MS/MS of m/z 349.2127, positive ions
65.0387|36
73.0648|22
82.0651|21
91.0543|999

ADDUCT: [M+H]+
CANDIDATE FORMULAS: C19H28N2O4 (+1.5 ppm), C17H33O5P (-3.3 ppm), C14H29ClN6O2 (+3.9 ppm), C9H27ClF2N10 (-6.5 ppm); 30 CHNOPSFCl formulas within 10 ppm
FORMULA: C19H28N2O4
FRAGMENTS: 91.0543 C7H7+; 65.0387 C5H5+
GROUPS: ester; amide; methoxy; tertiary amine; benzene ring; piperidine
SMILES: CCC(OC)C(=O)NC1(C(=O)OC)CCCN(Cc2ccccc2)C1
NAME: methyl 1-benzyl-3-(2-methoxybutanamido)piperidine-3-carboxylate
INSTRUMENT: Bruker timsTOF Pro 2
COLLISION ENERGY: 60 eV
CCS: 184.8
